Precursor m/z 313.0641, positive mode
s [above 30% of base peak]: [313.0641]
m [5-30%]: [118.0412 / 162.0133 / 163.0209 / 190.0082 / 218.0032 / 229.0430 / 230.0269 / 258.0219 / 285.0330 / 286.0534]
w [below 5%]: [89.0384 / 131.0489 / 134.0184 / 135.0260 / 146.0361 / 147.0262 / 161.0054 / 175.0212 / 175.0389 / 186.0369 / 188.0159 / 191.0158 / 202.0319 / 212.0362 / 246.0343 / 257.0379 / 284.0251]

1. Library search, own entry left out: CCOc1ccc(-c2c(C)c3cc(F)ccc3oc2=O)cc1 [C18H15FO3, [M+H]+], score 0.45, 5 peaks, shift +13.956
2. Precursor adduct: [M+H]+
3. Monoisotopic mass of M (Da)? 312.0569
4. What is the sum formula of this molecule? C16H12N2O3S
5. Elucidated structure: CCOc1ccc2cc(-c3csc(CC#N)n3)c(=O)oc2c1
6. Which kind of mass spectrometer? Orbitrap ID-X, MSn scans merged into one pseudo-MS2
7. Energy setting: merged NCE 20/30/40/60
